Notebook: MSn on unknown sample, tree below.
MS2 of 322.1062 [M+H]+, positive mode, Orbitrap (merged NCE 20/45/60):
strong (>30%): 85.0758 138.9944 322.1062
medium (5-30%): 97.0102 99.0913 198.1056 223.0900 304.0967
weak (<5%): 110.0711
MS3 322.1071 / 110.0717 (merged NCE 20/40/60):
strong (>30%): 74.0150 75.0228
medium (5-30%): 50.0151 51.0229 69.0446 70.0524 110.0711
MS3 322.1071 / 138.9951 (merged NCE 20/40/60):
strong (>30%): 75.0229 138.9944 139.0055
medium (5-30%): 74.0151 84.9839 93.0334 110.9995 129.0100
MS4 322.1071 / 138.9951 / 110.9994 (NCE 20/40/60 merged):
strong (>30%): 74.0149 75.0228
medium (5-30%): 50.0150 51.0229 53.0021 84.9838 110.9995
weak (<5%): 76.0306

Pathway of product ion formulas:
C14H17ClN5O2+, minus C7H13N5O gives C7H4ClO+, minus CO gives C6H4Cl+
formula: C14H16ClN5O2
smiles: COc1nc(CNC(=O)c2ccccc2Cl)nc(N(C)C)n1
